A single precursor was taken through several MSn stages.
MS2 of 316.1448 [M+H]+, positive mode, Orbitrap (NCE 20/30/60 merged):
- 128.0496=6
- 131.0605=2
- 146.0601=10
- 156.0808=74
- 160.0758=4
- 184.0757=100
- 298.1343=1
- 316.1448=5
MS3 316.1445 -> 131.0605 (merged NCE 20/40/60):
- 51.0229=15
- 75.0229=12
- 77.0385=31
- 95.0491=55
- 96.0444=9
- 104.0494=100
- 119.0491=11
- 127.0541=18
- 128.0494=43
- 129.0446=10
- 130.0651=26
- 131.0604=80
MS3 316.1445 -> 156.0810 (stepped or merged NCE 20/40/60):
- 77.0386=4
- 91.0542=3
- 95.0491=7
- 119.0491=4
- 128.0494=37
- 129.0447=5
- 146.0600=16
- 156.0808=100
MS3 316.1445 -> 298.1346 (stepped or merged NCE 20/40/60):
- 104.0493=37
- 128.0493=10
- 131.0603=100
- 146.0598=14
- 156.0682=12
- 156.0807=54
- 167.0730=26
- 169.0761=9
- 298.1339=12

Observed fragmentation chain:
C20H18N3O+ -(C12H11NO)-> C8H7N2+
C20H18N3O+ -(C9H8N2O)-> C11H10N+
C20H18N3O+ -(H2O)-> C20H16N3+
{"formula": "C20H17N3O", "smiles": "O=C(CCc1ccc2ccccc2n1)Nc1cccc2cc[nH]c12", "name": "N-(1H-indol-7-yl)-3-(quinolin-2-yl)propanamide"}
